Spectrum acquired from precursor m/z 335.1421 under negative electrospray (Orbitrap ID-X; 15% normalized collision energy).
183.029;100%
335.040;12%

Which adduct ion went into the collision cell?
[M+Cl]-
Formula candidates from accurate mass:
C10H26FN4O3P (+0.1 ppm), C19H24O3 (+0.5 ppm), C14H24F4O2 (+4.9 ppm); 11 CHNOPSFCl formulas within 5 ppm
Assigned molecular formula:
C19H24O3
Ring/double-bond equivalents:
8
